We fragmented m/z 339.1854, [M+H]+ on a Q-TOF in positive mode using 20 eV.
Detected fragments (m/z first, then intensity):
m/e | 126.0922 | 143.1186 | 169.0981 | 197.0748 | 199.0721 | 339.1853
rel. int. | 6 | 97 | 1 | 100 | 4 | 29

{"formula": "C16H26N4O2S", "rdbe": "6", "smiles": "CC(C)c1nc(CCNC(=O)N2CCCC(CC(N)=O)C2)cs1"}
